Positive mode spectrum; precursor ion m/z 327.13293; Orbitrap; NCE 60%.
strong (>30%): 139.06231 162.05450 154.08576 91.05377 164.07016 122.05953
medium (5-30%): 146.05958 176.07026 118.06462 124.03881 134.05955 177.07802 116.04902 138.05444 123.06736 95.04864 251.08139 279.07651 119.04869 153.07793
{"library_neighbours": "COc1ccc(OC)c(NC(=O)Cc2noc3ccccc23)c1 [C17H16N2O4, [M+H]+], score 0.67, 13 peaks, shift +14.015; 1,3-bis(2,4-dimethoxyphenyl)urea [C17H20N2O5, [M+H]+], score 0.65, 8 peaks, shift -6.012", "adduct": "[M+H]+", "formula": "C18H18N2O4", "fragments": "164.07016 C9H10NO2+; 162.05450 C9H8NO2+; 154.08576 C8H12NO2+; 139.06231 C7H9NO2+; 91.05377 C7H7+"}
